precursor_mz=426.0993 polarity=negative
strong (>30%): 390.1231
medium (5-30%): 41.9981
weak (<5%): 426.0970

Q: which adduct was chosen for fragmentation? [M+Cl]-. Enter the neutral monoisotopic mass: 391.1299. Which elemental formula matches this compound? C19H22ClN3O4. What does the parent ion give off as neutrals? ClH (hydrogen chloride) to 390.1231. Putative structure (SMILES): COCC1(O)CCN(C(=O)Nc2ccnc(Oc3ccccc3Cl)c2)CC1. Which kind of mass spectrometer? Orbitrap ID-X. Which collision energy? NCE 15/20/60 merged.
